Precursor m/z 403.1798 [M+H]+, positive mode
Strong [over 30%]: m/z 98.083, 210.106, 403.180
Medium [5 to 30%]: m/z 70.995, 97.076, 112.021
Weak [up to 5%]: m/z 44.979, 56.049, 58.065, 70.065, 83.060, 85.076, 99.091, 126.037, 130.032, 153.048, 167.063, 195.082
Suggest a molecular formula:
C20H26N4O3S
Annotated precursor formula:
C20H27N4O3S+
Number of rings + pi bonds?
10
Functional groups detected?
ester; amide; tertiary amine; benzene ring; piperazine; thiazole
What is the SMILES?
c1ccc(C(=O)OCC)c(NC(=O)CN2CCN(Cc3csc(C)n3)CC2)c1
Instrument:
Orbitrap ID-X
Which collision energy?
merged NCE 20/30/60
